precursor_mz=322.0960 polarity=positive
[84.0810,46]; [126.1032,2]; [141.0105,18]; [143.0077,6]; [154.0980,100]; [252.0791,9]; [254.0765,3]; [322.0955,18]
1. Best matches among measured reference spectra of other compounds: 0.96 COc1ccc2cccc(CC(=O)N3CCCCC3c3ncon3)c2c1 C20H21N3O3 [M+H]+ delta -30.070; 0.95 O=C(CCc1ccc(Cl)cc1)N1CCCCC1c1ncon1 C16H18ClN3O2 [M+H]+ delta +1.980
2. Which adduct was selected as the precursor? [M+H]+
3. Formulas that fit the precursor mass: C15H16ClN3O3 (+2.2 ppm), C13H12FN5O4 (+4.3 ppm), C15H16ClF4N (-6.3 ppm); 68 CHNOPSFCl formulas within 10 ppm
4. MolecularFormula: C15H16ClN3O3
5. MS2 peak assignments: 252.0791 C13H15ClNO2+; 154.0980 C7H12N3O+; 141.0105 C7H6ClO+; 84.0810 C5H10N+
6. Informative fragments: 84.0810 = tetrahydropyridinium (piperidine type)
7. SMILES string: O=C(Cc1ccc(O)cc1Cl)N1CCCCC1c1ncon1
8. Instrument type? Bruker timsTOF Pro 2
9. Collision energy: 20 eV
10. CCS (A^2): 169.7
